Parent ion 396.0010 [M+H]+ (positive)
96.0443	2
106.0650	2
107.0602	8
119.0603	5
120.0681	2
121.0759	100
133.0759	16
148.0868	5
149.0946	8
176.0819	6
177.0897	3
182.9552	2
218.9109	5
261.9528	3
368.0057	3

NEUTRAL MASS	394.9939
FORMULA	C15H14BrN3O3S
FRAGMENTS	133.0759 C8H9N2+; 121.0759 C7H9N2+; 107.0602 C6H7N2+
SMILES	O=C1CN(S(=O)(=O)c2ccc(Br)cc2)CCN1c1ccccn1
INSTRUMENT	Orbitrap ID-X
COLLISION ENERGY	NCE 45
